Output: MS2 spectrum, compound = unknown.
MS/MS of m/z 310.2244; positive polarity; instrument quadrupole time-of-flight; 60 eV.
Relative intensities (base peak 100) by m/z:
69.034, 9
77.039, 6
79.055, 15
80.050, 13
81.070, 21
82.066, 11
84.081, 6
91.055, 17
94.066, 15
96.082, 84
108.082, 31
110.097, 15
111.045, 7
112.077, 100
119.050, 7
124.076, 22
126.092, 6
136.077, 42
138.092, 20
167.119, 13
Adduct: [M+H]+
Formula: C15H27N5O2
Smiles: CCCn1c(C)nnc1CN1CCCC(O)(CC(=O)NC)C1
